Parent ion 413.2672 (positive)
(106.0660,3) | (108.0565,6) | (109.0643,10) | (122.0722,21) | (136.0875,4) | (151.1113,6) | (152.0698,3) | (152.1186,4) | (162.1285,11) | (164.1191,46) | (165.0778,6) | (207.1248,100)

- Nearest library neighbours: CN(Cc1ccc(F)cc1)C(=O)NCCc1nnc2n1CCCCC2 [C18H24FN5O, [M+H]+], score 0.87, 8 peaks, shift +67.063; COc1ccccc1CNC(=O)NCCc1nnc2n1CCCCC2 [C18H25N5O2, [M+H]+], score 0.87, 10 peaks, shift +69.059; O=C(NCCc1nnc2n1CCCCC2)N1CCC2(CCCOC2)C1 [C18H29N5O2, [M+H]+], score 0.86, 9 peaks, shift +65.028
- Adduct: [M+H]+
- Enter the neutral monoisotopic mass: 412.2587
- Elemental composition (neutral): C22H32N6O2
- Peak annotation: 207.1248 C10H15N4O+, 164.1191 C9H14N3+, 162.1285 C11H16N+, 122.0722 C6H8N3+, 108.0565 C5H6N3+
- Assigned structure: C(C)N(CC)C(=O)C(NC(=O)NCCc1nnc2n1CCCCC2)c1ccccc1
- Which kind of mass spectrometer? Bruker timsTOF Pro 2
- Collision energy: 60 eV
- Collision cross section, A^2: 201.4
